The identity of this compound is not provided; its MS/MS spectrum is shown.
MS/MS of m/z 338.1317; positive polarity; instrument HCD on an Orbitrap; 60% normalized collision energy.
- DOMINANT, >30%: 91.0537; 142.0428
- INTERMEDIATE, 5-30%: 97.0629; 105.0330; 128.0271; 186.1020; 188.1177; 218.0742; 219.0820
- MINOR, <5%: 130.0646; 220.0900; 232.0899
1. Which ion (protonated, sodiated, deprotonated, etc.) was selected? [M+H]+
2. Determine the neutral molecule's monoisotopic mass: 337.1249
3. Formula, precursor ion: C19H20N3OS+
4. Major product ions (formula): 218.0742 C11H12N3S+; 188.1177 C11H14N3+; 186.1020 C11H12N3+; 142.0428 C5H8N3S+; 128.0271 C4H6N3S+; 105.0330 C7H5O+; 97.0629 C4H7N3+; 91.0537 C7H7+
5. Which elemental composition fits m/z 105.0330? C7H5O+
6. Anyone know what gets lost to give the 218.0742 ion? C8H8O
7. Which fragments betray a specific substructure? 105.0330 = benzoyl, 91.0537 = benzyl/tropylium
8. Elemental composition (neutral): C19H19N3OS
9. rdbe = 12
10. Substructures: ketone; thioether; benzene ring
11. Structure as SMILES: Cn1c(CCc2ccccc2)nnc1SCC(=O)c1ccccc1
12. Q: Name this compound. 2-{[4-methyl-5-(2-phenylethyl)-4H-1,2,4-triazol-3-yl]sulfanyl}-1-phenylethanone
